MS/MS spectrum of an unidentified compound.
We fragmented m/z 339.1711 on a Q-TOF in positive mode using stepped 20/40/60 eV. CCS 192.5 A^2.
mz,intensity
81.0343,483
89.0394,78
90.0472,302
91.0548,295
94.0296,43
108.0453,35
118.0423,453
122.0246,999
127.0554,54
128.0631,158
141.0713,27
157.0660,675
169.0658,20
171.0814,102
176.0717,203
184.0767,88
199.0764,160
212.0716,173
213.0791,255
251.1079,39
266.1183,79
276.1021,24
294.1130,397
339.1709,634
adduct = [M+H]+
formula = C20H22N2O3
groups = amide; tertiary amine; benzene ring; furan
smiles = CN(C)Cc1ccc(C(=O)N(Cc2ccco2)Cc2ccco2)cc1
